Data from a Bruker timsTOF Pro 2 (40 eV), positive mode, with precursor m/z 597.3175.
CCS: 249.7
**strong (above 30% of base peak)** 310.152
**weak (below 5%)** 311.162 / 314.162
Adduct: [2M+Na]+
Neutral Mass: 287.1634
Formula: C16H21N3O2
